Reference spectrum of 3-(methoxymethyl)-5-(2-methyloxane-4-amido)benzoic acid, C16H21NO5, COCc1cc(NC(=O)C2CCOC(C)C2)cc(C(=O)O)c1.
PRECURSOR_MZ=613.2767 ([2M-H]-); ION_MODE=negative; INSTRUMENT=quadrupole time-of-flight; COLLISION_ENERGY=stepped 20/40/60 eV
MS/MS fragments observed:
> 30 %: 262.145 [C15H20NO3-] 306.136 [C16H20NO5-] | ≤ 5 %: 136.077 [C8H10NO-] 142.087 [C7H12NO2-]
Collision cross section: 261.9
